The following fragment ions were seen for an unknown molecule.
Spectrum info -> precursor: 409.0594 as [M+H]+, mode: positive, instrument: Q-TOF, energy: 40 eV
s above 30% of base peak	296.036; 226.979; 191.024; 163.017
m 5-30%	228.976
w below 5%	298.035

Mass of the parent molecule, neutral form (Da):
408.0515
Based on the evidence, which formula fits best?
C14H12F4N4O4S
Substructures:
amide, sulfonamide, benzene ring, pyrrolidine, trifluoromethyl, aryl fluoride
2D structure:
NC(=O)c1noc(C2CCCN2S(=O)(=O)c2ccc(F)c(C(F)(F)F)c2)n1
